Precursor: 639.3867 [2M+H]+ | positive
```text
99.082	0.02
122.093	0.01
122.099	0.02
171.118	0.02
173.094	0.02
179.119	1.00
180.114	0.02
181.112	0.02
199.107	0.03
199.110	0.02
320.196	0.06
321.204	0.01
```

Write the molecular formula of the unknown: C17H25N3O3
Annotation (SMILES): c1ccccc1CCNC(=O)CNC(=O)NC(C)C1CCCO1
Instrument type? Bruker timsTOF Pro 2
Which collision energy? 40 eV
CCS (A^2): 249.5
